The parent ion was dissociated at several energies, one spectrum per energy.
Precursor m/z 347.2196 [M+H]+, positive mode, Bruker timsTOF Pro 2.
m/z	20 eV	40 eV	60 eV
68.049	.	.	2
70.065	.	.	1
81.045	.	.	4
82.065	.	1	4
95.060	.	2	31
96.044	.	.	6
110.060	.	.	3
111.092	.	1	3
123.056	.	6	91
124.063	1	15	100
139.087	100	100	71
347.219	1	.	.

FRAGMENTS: 139.087 C7H11N2O+; 123.056 C6H7N2O+; 95.060 C5H7N2+
FORMULA: C17H26N6O2
SMILES: CNC(=O)c1ccn(C2CCCN(Cc3c(C)nn(C)c3OC)C2)n1
